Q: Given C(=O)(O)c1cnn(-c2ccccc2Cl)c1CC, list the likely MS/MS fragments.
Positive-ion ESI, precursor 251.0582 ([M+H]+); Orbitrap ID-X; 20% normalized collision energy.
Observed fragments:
S over 30%:
251.0577
M 5 to 30%:
188.0816,207.0682
W up to 5%:
46.0651
